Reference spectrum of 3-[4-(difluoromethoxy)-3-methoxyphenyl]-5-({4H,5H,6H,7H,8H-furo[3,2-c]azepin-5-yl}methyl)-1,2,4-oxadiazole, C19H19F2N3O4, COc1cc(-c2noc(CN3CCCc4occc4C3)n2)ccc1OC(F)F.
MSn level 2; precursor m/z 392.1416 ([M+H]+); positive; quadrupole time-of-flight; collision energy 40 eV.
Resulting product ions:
- low abundance [<5%]: 93.0711	122.0649
- less abundant [5-30%]: 95.0500	107.0521	121.0659	122.0975	227.0637
- abundant [>30%]: 150.0923
Collision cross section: 198.0
